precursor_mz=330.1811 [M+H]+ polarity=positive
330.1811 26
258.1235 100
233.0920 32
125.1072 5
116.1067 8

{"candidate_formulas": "C18H23N3O3 (-0.4 ppm), C10H25ClFN7O2 (-1.2 ppm), C13H24ClN7O (+2.2 ppm), C12H29Cl2N5O (-3.3 ppm); 17 CHNOPSFCl formulas within 5 ppm", "formula": "C18H23N3O3", "fragments": "258.1235 C14H16N3O2+; 116.1067 C6H14NO+", "smiles": "COc1cccc(-c2nc(C(=O)N3CCOCC3(C)C)c(C)[nH]2)c1", "instrument": "Orbitrap ID-X", "collision_energy": "20% (normalized)"}
